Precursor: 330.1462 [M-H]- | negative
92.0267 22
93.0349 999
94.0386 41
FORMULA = C17H21N3O4
FRAGMENTS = 93.0349 C6H5O-
RDBE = 9
GROUPS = carboxylic acid, tertiary amine, benzene ring, morpholine, pyrazole
SMILES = Cn1cc(C2CN(CCOc3cccc(C(=O)O)c3)CCO2)cn1
INSTRUMENT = Bruker timsTOF Pro 2
COLLISION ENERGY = 60 eV
CCS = 179.5
